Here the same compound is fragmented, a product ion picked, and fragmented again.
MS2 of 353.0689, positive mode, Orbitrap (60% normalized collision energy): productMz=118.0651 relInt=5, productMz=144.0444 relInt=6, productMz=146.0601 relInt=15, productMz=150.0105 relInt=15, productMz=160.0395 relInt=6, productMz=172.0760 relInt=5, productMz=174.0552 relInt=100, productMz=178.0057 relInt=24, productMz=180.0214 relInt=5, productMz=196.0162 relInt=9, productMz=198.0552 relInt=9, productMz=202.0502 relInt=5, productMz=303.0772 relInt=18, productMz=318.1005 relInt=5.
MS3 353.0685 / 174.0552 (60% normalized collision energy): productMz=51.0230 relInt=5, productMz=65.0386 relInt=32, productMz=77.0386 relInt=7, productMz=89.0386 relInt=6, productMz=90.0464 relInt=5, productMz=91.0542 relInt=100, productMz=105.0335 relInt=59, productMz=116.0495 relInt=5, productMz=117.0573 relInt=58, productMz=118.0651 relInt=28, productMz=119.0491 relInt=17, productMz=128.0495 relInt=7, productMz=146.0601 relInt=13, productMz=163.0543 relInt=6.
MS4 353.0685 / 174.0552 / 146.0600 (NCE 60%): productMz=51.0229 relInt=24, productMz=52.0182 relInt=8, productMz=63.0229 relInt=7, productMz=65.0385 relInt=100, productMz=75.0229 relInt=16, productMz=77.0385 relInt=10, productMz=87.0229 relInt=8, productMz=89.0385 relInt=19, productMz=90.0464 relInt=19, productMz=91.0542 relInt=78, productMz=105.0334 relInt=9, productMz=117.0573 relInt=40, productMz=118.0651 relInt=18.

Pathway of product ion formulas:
C19H14ClN2O3+, minus C9H6ClNO gives C10H8NO2+, minus CO gives C9H8NO+
adduct	[M+H]+
formula	C19H13ClN2O3
smiles	Cn1c2c(c3cc(O)ccc31)C(=O)C(Nc1ccc(Cl)cc1)=CC2=O
name	Antifungal agent 1
